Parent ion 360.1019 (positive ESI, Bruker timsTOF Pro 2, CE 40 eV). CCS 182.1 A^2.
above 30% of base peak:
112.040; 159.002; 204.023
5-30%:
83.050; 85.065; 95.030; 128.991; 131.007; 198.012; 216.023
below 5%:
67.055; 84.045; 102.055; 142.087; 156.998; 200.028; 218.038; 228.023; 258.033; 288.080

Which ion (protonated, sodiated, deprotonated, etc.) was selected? [M+H]+
MONOISOTOPIC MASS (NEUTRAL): 359.0936
What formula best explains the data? C16H19ClFNO5
What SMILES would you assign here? O=C(O)CCN(C(=O)COc1ccc(F)c(Cl)c1)C1CCOCC1
